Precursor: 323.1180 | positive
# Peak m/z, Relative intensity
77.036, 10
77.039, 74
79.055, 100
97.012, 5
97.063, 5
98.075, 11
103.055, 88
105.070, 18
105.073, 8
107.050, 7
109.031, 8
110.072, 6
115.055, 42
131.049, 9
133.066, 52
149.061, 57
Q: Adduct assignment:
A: [M+H]+
Q: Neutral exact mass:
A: 322.1100
Q: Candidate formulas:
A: C14H18N4O3S (+2.4 ppm), C8H20F2N4O5S (-4.7 ppm), C11H20Cl2N6O (+9.8 ppm); 62 CHNOPSFCl formulas within 10 ppm
Q: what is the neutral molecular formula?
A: C14H18N4O3S
Q: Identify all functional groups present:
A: sulfonamide; benzene ring
Q: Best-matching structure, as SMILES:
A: CC1Cc2cc(S(=O)(=O)NCCc3ncnn3C)ccc2O1
Q: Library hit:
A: 2-methyl-N-[2-(1-methyl-1H-1,2,4-triazol-5-yl)ethyl]-2,3-dihydro-1-benzofuran-5-sulfonamide
Q: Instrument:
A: Bruker timsTOF Pro 2
Q: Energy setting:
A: 60 eV
Q: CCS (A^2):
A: 177.5
